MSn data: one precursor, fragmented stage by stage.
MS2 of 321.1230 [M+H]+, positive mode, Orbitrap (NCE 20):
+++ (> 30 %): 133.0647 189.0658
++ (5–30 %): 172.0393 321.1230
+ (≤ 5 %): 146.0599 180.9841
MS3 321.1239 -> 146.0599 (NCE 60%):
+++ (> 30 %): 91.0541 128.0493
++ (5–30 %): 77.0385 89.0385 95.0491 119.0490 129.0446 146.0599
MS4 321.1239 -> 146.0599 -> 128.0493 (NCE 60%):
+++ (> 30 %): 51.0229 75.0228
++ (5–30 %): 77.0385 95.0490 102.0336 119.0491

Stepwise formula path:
C19H17N2O3+ -(C10H9NO2)-> C9H8NO+ -(H2O)-> C9H6N+
Which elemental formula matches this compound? C19H16N2O3
Translate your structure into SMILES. CC1Oc2ccccc2C1NC(=O)c1c[nH]c(=O)c2ccccc12
